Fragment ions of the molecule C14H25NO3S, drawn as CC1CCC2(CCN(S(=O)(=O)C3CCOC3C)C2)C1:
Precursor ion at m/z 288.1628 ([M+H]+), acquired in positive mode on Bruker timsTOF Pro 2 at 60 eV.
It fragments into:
# Ion m/z	int
67.055	32
77.039	32
79.055	80
80.050	12
81.070	100
82.066	25
85.066	13
91.055	21
93.071	40
94.066	10
95.086	32
96.080	11
107.086	8
108.081	8
109.102	16
122.096	8
136.113	14
138.128	64
140.143	7
178.159	18
CCS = 164.1
